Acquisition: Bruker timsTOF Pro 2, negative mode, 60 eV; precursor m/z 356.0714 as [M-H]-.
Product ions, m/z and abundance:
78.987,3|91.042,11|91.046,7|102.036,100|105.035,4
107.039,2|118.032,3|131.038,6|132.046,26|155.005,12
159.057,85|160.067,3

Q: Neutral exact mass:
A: 357.0783
Q: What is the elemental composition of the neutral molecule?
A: C17H15N3O4S
Q: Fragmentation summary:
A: 159.057 C9H7N2O-, 155.005 C6H5NO2S-, 132.046 C8H6NO-, 102.036 C7H4N-, 91.042 C6H5N-
Q: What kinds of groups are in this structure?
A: amide; sulfone; benzene ring
Q: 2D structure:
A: CS(=O)(=O)c1ccc(NC(=O)Cc2n[nH]c(=O)c3ccccc23)cc1
